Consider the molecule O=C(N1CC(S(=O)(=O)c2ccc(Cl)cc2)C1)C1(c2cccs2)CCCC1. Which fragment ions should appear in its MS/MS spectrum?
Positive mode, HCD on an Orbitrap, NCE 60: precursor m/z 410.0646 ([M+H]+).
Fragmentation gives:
Strong (above 30% of base peak) | 67.054 97.010 151.057
Weak (below 5%) | 85.010 158.966
